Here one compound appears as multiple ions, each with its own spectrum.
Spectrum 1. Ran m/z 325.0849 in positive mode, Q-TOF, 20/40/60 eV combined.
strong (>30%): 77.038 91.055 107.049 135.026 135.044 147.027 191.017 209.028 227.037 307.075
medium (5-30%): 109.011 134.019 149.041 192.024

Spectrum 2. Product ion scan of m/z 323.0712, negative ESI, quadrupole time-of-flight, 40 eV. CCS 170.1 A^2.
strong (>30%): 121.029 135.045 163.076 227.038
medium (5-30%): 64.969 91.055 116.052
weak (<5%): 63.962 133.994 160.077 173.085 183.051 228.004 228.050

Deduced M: 324.0776 from 325.0849 as [M+H]+; 324.0785 from 323.0712 as [M-H]-.
Q: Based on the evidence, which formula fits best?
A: C14H16N2O5S
Q: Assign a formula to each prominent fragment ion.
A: from the [M+H]+ precursor, 227.037 C10H11O4S+; 209.028 C10H9O3S+; 191.017 C10H7O2S+; 135.026 C8H7S+; 91.055 C7H7+
Q: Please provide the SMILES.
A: Cc1oncc1NS(=O)(=O)c1cc(C(=O)O)ccc1C(C)C
